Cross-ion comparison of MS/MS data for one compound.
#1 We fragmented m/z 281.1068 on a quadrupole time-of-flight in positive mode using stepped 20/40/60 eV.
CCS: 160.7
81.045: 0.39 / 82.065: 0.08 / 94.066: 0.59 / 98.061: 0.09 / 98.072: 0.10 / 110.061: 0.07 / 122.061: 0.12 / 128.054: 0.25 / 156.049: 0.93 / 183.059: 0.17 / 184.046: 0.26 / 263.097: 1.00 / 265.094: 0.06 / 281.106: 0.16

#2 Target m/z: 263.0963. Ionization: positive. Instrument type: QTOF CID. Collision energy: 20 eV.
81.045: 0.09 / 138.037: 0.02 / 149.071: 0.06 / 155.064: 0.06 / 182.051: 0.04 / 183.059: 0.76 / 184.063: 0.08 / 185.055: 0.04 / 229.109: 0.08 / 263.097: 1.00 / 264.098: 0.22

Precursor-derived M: 280.0995 from 281.1068 as [M+H]+, 280.0996 from 263.0963 as [M+H-H2O]+.
Formula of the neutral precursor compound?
C12H16N4O2S
Peak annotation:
from the [M+H-H2O]+ precursor, 229.109 C12H13N4O+; 183.059 C8H11N2OS+; 155.064 C7H11N2S+; 149.071 C8H9N2O+; 81.045 C4H5N2+
Annotation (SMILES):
CC12CCC(=O)N1C(C(=O)NCc1cc[nH]n1)CS2
Which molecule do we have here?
7a-methyl-5-oxo-N-[(1H-pyrazol-3-yl)methyl]-hexahydropyrrolo[2,1-b][1,3]thiazole-3-carboxamide
